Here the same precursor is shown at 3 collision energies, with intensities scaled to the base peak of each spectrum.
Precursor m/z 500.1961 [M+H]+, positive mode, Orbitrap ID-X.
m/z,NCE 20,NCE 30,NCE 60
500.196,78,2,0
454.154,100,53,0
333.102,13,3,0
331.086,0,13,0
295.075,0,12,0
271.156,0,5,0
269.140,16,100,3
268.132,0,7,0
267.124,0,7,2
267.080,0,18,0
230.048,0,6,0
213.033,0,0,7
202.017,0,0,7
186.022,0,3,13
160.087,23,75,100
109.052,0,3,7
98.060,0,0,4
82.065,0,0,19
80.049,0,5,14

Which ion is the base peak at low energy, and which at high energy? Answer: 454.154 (C22H24N5O4S+) and 160.087 (C9H10N3+), respectively.
Q: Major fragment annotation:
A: 454.154 C22H24N5O4S+, 333.102 C15H17N4O3S+, 295.075 C13H15N2O4S+, 269.140 C15H17N4O+, 267.080 C12H15N2O3S+, 186.022 C7H8NO3S+, 160.087 C9H10N3+, 82.065 C5H8N+
Q: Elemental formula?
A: C24H29N5O5S
Q: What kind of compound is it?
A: Benzimidazoles
Q: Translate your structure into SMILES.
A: CCOC(=O)c1c(C)[nH]c(C)c1S(=O)(=O)N1CCC(C(=O)N2CCn3c2nc2ccccc23)CC1
